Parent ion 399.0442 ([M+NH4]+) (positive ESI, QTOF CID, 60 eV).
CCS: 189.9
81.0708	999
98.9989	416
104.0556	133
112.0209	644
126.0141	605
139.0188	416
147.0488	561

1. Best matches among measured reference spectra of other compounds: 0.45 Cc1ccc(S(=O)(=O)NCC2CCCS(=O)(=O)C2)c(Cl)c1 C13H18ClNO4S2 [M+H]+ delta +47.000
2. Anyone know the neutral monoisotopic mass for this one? 381.0108
3. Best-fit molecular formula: C13H16ClNO6S2
4. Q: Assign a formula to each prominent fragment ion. 147.0488 C6H11O2S+, 81.0708 C6H9+
5. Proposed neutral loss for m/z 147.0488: C7H9ClN2O4S
6. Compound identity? 3-chloro-4-{[(1,1-dioxo-1lambda6-thian-3-yl)methyl]sulfamoyl}benzoic acid
7. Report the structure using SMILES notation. O=C(O)c1ccc(S(=O)(=O)NCC2CCCS(=O)(=O)C2)c(Cl)c1
